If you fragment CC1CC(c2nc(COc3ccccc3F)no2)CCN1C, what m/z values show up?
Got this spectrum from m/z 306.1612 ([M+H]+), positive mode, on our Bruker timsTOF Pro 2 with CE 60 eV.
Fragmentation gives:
70.0661 11 C4H8N+
74.0162 12
75.0238 19
77.0394 39
80.0508 2
81.0586 3 C5H7N+
82.0665 3 C5H8N+
84.0822 5 C5H10N+
94.0655 3 C6H8N+
95.0298 62 C6H4F+
96.0821 3 C6H10N+
97.0454 29 C6H6F+
98.0610 5
98.0972 100 C6H12N+
107.0742 2
108.0812 3
110.0970 3 C7H12N+
112.1124 10 C7H14N+
123.0358 3
125.0409 4 C7H6FO+
